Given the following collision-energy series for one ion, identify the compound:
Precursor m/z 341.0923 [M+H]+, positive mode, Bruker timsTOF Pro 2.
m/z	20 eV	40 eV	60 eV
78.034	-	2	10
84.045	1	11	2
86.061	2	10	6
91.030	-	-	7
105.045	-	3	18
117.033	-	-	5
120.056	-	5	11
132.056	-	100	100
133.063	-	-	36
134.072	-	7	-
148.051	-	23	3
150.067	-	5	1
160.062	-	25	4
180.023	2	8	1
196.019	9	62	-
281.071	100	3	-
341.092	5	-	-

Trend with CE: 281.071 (C11H13N4O3S+) dominant early, 132.056 (C7H6N3+) dominant late.
Question: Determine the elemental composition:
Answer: C13H16N4O5S
Question: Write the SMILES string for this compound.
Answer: Cn1ncc2cc(S(=O)(=O)N3CCOCC3CC(=O)O)cnc21
